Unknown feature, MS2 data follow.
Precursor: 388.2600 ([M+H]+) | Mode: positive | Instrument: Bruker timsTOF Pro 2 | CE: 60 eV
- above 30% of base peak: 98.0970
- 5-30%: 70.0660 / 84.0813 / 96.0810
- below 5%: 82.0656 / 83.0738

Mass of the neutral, [M+H]+ basis: 388.2600 - 1.0073 = 387.2527 Da
Of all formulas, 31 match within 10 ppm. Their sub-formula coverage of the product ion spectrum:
C22H33N3O3 +1.4 ppm, 100%
C20H30FN7 -5.0 ppm, 100%
C22H33F4N -5.7 ppm, 100%
C18H29N9O +8.3 ppm, 100%
C27H33NO -9.0 ppm, 100%
Fragment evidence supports C22H33N3O3 and C20H30FN7 equally; accepted formula C22H33N3O3 at +1.4 ppm with RDBE 8.
Breaking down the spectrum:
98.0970 C6H12N+, loss of C16H22N2O3
96.0810 C6H10N+, loss of C16H24N2O3
84.0813 C5H10N+, loss of C17H24N2O3; tetrahydropyridinium (piperidine type)
70.0660 C4H8N+, loss of C18H26N2O3
Possible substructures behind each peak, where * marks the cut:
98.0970 *C1CCCN(C)C1
96.0810 *C1CCCN(C)C1
So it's CC=Cc1ccc(OCC(=O)N2CCN(C3CCCN(C)C3)CC2)c(OC)c1, which fits C22H33N3O3.
